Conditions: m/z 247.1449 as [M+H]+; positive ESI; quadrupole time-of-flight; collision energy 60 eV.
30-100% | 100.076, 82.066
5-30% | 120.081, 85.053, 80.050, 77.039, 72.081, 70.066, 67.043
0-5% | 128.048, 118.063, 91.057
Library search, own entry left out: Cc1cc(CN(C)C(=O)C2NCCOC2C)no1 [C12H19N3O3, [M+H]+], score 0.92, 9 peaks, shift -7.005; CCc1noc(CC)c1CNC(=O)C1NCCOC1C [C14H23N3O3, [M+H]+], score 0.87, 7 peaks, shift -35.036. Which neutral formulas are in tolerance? C14H18N2O2 (+3.2 ppm), C12H23O3P (-3.5 ppm), C13H23ClO2 (-4.2 ppm), C9H19ClN6 (+6.7 ppm), C7H15FN8O (+9.5 ppm); 8 CHNOPSFCl formulas within 10 ppm. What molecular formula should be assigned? C14H18N2O2. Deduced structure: CC1OCCNC1C(=O)N1CCc2ccccc21. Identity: 1-[(2R,3S)-2-methylmorpholine-3-carbonyl]-2,3-dihydro-1H-indole.
